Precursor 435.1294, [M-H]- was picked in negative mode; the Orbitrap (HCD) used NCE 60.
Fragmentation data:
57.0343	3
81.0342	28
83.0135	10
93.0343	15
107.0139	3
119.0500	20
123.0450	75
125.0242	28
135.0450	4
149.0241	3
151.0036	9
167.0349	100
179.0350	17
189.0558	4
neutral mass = 436.1369
precursor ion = C21H23O10-
fragments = 167.0349 C8H7O4-, 123.0450 C7H7O2-, 81.0342 C5H5O-
formula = C21H24O10
rdbe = 10
class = Phenylpropanoids and polyketides > Flavonoids > Flavonoid glycosides
np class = Shikimates and Phenylpropanoids > Flavonoids
groups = ketone, phenol, alcohol, glycoside, benzene ring
smiles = O=C(CCc1ccc(O)cc1)c1c(O)cc(O)cc1OC1OC(CO)C(O)C(O)C1O
name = Phlorizin
